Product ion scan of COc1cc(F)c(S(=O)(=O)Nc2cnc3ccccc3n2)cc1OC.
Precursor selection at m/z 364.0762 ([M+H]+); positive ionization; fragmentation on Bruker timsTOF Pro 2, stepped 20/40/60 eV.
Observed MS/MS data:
major (> 30 %): [155.051 [C8H8FO2+] / 171.046 / 364.076 [C16H15FN3O4S+]]
moderate (5–30 %): [77.039 [C6H5+] / 95.029 [C6H4F+] / 112.032 / 113.004 / 118.053 / 141.035 [C7H6FO2+] / 143.051 [C7H8FO2+] / 145.064 / 219.013 [C8H8FO4S+]]
CCS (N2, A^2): 180.8
